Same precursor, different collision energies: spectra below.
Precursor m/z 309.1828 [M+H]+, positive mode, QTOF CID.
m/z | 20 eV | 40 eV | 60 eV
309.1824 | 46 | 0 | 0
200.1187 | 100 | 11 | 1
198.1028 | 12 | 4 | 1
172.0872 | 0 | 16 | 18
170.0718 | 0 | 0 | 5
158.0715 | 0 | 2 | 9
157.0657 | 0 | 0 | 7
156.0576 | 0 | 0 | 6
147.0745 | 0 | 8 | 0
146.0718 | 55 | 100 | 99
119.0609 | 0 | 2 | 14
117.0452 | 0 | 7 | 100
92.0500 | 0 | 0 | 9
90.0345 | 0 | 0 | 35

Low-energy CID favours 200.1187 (C12H14N3+), whereas high-energy CID favours 117.0452 (C7H5N2+).
Can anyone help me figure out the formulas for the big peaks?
200.1187 C12H14N3+; 198.1028 C12H12N3+; 172.0872 C10H10N3+; 146.0718 C8H8N3+; 119.0609 C7H7N2+; 117.0452 C7H5N2+; 90.0345 C6H4N+
Neutral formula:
C17H20N6
Write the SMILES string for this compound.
Cc1ccc(N2CCC(N(C)c3cccnn3)CC2)nc1C#N
